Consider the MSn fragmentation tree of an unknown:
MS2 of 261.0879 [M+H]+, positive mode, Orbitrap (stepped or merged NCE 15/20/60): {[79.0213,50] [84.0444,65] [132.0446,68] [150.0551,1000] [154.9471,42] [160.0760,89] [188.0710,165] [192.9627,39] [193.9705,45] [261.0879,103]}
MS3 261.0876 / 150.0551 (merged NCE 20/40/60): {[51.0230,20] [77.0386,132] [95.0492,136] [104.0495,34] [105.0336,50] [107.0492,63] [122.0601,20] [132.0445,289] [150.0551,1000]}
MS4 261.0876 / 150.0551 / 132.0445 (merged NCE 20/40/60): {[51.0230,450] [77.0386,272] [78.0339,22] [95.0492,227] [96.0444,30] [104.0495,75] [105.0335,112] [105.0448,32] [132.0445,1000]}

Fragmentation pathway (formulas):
C13H13N2O4+, minus C5H5NO2 gives C8H8NO2+, minus H2O gives C8H6NO+
1. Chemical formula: C13H12N2O4
2. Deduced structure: O=C1CCC(N2Cc3cc(O)ccc3C2=O)C(=O)N1
